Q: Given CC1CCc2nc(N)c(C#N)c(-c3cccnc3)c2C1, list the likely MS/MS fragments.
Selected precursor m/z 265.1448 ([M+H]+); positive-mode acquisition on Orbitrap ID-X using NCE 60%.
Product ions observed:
169.0763[150] = C11H9N2+
179.0605[296] = C12H7N2+
196.0871[552] = C12H10N3+
206.0715[550] = C13H8N3+
207.0792[148] = C13H9N3+
208.0745[392] = C12H8N4+
222.0904[194] = C13H10N4+
223.0981[1000] = C13H11N4+
233.0951[138] = C15H11N3+
235.0981[259] = C14H11N4+
249.1137[311] = C15H13N4+
265.1450[710] = C16H17N4+
